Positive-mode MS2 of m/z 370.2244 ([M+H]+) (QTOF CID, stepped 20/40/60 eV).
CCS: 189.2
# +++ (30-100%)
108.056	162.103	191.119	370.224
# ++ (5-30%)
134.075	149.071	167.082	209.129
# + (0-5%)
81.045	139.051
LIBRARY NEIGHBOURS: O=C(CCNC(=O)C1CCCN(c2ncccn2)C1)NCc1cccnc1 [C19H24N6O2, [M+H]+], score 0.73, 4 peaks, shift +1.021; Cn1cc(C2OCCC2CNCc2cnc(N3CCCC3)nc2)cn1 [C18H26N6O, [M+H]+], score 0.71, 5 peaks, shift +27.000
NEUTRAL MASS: 369.2165
FORMULA: C20H27N5O2
SMILES: CCCN(CC)c1ccc(C(=O)OC2CCN(c3cccnn3)CC2)cn1
